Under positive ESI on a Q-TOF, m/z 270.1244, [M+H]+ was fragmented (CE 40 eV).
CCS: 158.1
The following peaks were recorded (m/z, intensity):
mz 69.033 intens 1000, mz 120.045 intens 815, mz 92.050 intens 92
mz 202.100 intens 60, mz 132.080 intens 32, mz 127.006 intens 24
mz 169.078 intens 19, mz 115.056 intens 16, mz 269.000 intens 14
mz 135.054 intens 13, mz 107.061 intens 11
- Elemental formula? C15H15N3O2
- Name: N-[2-(3-cyclopropyl-1,2,4-oxadiazol-5-yl)phenyl]cyclopropanecarboxamide
- Report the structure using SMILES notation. O=C(Nc1ccccc1-c1nc(C2CC2)no1)C1CC1
